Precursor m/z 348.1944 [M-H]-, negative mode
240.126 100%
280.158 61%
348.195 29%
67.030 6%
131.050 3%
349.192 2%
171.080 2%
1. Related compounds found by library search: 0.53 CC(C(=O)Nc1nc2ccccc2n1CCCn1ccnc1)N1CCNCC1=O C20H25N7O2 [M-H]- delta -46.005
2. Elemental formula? C19H23N7
3. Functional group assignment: benzene ring; imidazole; pyrazole
4. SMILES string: Cc1cc(CNc2nc3ccccc3n2CCCn2ccnc2)n(C)n1
5. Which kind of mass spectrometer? Bruker timsTOF Pro 2
6. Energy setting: 20 eV
7. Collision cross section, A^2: 199.0
